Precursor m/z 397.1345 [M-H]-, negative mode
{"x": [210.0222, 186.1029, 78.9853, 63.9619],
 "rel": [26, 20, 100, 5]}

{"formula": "C20H22N4O3S", "fragments": "210.0222 C9H8NO3S-, 186.1029 C11H12N3-, 78.9853 CH3O2S-, 63.9619 O2S-", "name": "3-(1,3-dimethyl-4-phenyl-1H-pyrazol-5-yl)-1-[4-(methanesulfonylmethyl)phenyl]urea", "smiles": "Cc1nn(C)c(NC(=O)Nc2ccc(CS(C)(=O)=O)cc2)c1-c1ccccc1", "instrument": "Orbitrap ID-X", "collision_energy": "20% (normalized)"}
